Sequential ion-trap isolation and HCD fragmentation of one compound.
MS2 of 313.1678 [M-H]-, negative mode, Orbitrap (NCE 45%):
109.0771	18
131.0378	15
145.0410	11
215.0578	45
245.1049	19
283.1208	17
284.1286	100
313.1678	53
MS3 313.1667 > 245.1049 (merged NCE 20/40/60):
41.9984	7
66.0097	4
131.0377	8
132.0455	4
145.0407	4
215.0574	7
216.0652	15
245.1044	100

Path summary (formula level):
C17H21N4O2- -(C5H8)-> C12H13N4O2-
- Determine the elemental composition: C17H22N4O2
- Deduced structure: CCOc1ccc(Cc2n[nH]c(NC3CCCC3)nc2=O)cc1
